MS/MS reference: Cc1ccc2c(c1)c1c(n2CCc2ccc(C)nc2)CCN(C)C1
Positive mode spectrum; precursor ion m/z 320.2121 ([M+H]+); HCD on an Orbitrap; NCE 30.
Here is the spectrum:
- MAJOR (30-100%): 277.1695 [C19H21N2+]
- MODERATE (5-30%): 120.0802 [C8H10N+] 262.1459 [C18H18N2+]
